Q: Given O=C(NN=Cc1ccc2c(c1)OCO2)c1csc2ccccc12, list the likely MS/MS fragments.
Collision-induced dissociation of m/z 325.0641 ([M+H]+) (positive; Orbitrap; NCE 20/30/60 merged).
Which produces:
strong (>30%): 148.0391 [C8H6NO2+] 161.0054 [C9H5OS+] 325.0639 [C17H13N2O3S+]
medium (5-30%): 65.0383 [C5H5+] 121.0282 [C7H5O2+] 135.0261 [C8H7S+] 139.0388 149.0344 [C7H5N2O2+] 174.0549 178.0320 [C9H8NOS+] 191.0450 [C9H7N2O3+]
weak (<5%): 133.0104 [C8H5S+]
